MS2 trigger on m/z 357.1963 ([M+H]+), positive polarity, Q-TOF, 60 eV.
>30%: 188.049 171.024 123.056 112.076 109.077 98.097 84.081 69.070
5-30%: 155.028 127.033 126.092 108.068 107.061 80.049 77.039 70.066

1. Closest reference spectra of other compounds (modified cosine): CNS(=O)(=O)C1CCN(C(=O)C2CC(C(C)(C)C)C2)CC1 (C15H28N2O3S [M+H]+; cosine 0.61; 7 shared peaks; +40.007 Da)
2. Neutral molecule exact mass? 356.1882
3. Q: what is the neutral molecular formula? C16H28N4O3S
4. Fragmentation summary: 188.049 C6H10N3O2S+; 127.033 C5H7N2S+; 126.092 C7H12NO+; 112.076 C6H10NO+; 109.077 C6H9N2+; 98.097 C6H12N+; 84.081 C5H10N+; 69.070 C5H9+
5. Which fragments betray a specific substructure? 84.081 = tetrahydropyridinium (piperidine type)
6. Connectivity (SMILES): C1CCCN(C(=O)Cn2nc(C)c(S(=O)(=O)NC(C)(C)C)c2C)C1
